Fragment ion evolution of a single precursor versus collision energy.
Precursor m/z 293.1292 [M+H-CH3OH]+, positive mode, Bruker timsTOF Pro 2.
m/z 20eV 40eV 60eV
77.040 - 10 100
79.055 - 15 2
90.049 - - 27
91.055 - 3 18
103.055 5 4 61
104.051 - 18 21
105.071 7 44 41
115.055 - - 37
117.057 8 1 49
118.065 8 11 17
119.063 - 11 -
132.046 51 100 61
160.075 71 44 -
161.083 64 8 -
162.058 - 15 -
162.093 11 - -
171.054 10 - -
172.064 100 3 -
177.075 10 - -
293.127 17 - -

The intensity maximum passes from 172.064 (C10H8N2O+) at low energy to 77.040 (C6H5+) at high energy.
Fragments	172.064 C10H8N2O+, 171.054 C10H7N2O+, 115.055 C9H7+, 105.071 C8H9+, 103.055 C8H7+, 91.055 C7H7+, 79.055 C6H7+, 77.040 C6H5+
Formula	C19H20N2O3
Smiles	COC(c1ccccc1)c1nnc(COc2cc(C)ccc2C)o1
